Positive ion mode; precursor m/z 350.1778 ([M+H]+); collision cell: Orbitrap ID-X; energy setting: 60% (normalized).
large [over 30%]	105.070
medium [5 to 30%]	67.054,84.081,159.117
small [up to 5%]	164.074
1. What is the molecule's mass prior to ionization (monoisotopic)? 349.1712
2. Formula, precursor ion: C19H28NO3S+
3. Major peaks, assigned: 159.117 C12H15+, 105.070 C8H9+, 84.081 C5H10N+, 67.054 C5H7+
4. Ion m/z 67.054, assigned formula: C5H7+
5. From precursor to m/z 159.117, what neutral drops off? C7H13NO3S
6. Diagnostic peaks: 84.081 = tetrahydropyridinium (piperidine type)
7. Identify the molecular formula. C19H27NO3S
8. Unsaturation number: 7
9. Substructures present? amide, benzene ring, piperidine
10. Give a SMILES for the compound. Cc1cccc(C2(C(=O)N3CCCC(S(C)(=O)=O)C3)CCCC2)c1
